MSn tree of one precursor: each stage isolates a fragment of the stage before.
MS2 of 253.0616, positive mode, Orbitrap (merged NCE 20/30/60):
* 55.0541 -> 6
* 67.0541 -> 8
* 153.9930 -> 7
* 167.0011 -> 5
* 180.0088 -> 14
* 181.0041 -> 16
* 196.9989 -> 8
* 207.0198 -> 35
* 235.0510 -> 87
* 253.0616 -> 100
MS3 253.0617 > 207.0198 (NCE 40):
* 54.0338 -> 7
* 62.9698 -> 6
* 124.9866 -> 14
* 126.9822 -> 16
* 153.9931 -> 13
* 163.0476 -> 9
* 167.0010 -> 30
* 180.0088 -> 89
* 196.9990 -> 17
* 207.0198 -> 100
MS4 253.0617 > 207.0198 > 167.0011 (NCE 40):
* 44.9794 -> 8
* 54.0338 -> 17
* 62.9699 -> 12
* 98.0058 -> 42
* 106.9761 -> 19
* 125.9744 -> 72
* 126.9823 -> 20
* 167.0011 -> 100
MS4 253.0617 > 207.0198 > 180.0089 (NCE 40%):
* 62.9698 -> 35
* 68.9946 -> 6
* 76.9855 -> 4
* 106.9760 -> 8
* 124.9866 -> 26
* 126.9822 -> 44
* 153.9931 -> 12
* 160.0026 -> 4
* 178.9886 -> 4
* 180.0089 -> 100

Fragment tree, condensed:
C9H12F3N2OS+ -(C2H6O)-> C7H6F3N2S+ -(C2H2N)-> C5H4F3NS+
C9H12F3N2OS+ -(C2H6O)-> C7H6F3N2S+ -(CHN)-> C6H5F3NS+
How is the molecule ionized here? [M+H]+
Elemental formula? C9H11F3N2OS
Structure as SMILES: OC1CCCN(c2ncc(C(F)(F)F)s2)C1
